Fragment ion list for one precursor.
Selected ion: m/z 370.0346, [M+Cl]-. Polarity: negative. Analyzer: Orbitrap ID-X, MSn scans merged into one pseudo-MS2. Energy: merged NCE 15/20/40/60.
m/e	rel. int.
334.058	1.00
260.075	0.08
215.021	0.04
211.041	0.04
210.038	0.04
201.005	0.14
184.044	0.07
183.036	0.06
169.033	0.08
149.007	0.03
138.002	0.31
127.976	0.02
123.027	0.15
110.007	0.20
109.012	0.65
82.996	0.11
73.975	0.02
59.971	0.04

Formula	C16H17NO3S2
Smiles	CCOC(=O)c1sc(NC(=O)CSc2ccccc2)cc1C
